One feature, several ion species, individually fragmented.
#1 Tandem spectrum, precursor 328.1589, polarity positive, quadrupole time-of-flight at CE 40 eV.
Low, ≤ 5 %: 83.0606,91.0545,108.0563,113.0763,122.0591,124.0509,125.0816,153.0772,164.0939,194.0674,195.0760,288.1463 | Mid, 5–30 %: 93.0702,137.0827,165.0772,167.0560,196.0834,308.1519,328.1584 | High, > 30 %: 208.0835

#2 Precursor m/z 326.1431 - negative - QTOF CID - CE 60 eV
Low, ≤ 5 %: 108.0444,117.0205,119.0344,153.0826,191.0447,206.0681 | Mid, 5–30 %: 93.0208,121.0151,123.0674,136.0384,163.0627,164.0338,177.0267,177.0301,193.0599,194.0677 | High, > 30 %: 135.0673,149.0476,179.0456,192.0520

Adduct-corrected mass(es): 327.1516 from 328.1589 as [M+H]+; 327.1504 from 326.1431 as [M-H]-.
1. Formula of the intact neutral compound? C14H19F2N5O2
2. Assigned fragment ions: from the [M-H]- precursor, 194.0677 C7H8N5O2-; 192.0520 C7H6N5O2-; 179.0456 C6H5N5O2-; 135.0673 C6H7N4-; 123.0674 C5H7N4-
3. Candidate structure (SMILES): Cn1c(NCC2CCCCC2(F)F)nc2c1c(=O)[nH]c(=O)n2C
4. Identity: 8-{[(2,2-difluorocyclohexyl)methyl]amino}-3,7-dimethyl-2,3,6,7-tetrahydro-1H-purine-2,6-dione
